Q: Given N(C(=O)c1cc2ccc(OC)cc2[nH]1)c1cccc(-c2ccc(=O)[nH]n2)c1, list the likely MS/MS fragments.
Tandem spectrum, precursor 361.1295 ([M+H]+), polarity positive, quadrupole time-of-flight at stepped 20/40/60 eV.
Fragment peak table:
**TALL, > 30 %** 214.061 174.055 148.076 133.053
**MEDIUM, 5–30 %** 361.125 188.080 146.061 146.057 133.045 121.064 119.049 119.045 109.103 108.067 105.056
